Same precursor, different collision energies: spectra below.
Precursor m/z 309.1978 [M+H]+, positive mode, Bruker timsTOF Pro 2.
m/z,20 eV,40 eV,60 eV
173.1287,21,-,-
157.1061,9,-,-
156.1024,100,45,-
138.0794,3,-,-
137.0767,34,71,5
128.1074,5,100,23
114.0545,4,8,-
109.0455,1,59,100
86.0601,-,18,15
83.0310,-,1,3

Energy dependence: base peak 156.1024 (C8H14NO2+) at low CE -> 109.0455 (C7H6F+) at high CE.
- Main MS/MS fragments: 173.1287 C8H17N2O2+, 156.1024 C8H14NO2+, 137.0767 C9H10F+, 128.1074 C7H14NO+, 109.0455 C7H6F+, 86.0601 C4H8NO+
- Formula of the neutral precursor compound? C17H25FN2O2
- Structure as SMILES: CCCNC(=O)CCCC(=O)NC(C)(C)c1ccc(F)cc1
